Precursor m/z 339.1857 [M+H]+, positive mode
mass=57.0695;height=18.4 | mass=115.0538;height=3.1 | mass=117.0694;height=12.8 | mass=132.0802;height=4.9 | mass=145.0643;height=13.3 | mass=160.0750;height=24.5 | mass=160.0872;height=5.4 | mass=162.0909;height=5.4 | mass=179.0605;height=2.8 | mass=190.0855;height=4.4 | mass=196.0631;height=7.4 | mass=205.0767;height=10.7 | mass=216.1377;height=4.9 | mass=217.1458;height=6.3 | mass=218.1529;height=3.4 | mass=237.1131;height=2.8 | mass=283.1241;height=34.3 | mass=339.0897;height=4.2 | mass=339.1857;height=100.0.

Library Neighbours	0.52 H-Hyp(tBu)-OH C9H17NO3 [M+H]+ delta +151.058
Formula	C21H23FN2O
Fragments	283.1241 C17H16FN2O+; 217.1458 C14H19NO+; 205.0767 C11H10FN2O+; 162.0909 C10H12NO+; 160.0750 C10H10NO+; 145.0643 C10H9O+; 117.0694 C9H9+; 57.0695 C4H9+
Groups	amide, benzene ring, aryl fluoride
Smiles	CC(C)(C)c1ccc(C2CC2C(=O)NN=Cc2cccc(F)c2)cc1
Instrument	Orbitrap ID-X
Collision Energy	NCE 20
